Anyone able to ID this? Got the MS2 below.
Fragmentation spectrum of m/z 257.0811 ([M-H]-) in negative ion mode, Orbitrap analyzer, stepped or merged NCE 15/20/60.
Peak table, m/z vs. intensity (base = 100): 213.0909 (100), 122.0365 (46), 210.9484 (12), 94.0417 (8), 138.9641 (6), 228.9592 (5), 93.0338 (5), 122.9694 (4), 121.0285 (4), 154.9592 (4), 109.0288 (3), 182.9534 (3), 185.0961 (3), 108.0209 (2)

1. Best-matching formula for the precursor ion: C15H13O4-
2. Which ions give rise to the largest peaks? 213.0909 C14H13O2-, 122.0365 C7H6O2-, 121.0285 C7H5O2-, 109.0288 C6H5O2-, 94.0417 C6H6O-, 93.0338 C6H5O-
3. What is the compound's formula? C15H14O4
4. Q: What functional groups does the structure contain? carboxylic acid, phenol, benzene ring
5. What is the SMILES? O=C(O)Cc1ccc(OCc2ccccc2)c(O)c1
